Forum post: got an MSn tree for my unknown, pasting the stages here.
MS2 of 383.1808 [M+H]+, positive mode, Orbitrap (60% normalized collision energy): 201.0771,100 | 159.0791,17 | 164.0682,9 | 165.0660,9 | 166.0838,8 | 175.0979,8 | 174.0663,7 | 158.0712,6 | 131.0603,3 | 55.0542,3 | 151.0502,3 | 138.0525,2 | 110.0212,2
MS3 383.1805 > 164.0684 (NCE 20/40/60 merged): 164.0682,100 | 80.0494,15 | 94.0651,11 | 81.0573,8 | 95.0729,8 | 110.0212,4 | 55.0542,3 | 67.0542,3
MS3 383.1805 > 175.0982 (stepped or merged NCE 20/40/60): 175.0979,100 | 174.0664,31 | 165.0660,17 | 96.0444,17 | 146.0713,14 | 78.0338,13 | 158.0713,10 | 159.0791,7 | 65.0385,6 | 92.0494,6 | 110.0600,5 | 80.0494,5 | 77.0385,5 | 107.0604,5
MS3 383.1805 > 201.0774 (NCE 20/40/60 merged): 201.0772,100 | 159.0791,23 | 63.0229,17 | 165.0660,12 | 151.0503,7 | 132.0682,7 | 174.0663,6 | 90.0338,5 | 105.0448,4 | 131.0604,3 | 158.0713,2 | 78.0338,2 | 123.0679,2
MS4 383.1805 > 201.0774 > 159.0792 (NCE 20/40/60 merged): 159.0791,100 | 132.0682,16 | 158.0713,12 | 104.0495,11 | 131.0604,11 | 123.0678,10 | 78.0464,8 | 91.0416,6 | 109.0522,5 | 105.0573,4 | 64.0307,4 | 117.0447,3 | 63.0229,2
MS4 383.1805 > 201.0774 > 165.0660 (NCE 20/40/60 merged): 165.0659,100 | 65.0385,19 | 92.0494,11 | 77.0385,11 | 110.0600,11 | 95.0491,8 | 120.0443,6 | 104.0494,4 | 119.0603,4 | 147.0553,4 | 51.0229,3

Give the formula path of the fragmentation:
C17H22F3N6O+ -(C10H13N5O)-> C7H9F3N+
C17H22F3N6O+ -(C8H11F3N2O)-> C9H11N4+
C17H22F3N6O+ -(C7H13F3N2)-> C10H9N4O+ -(CNO)-> C9H9N3+
Formula	C17H21F3N6O
Smiles	O=C(NCc1ccnc(-n2ccnc2)c1)NCC1CCN(CC(F)(F)F)C1
